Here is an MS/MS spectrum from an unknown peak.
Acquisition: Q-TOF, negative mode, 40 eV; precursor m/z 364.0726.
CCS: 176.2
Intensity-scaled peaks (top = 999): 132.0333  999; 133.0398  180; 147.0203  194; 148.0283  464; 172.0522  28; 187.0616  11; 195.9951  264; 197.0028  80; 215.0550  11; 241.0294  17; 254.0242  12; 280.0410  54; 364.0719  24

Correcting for [M-H]-, the parent compound comes out at 364.0726 + 1.0073 = 365.0799 Da.
Taking C14H15N5O5S from the 127 candidates at 10 ppm (+1.3 ppm error, RDBE 10).
Major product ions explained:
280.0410 C11H10N3O4S-, loss of C3H4N2O
197.0028 C7H5N2O3S-, loss of C7H9N3O2
Substructure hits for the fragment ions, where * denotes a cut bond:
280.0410 *C1CC(O)CN1S(=O)(=O)c1ccc2[nH]c(=O)[nH]c2c1
197.0028 *S(=O)(=O)c1ccc2[nH]c(=O)[nH]c2c1
Structure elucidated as c12cc(S(=O)(=O)N3CC(O)CC3c3nc(C)no3)ccc1[nH]c(=O)[nH]2; its formula is C14H15N5O5S.
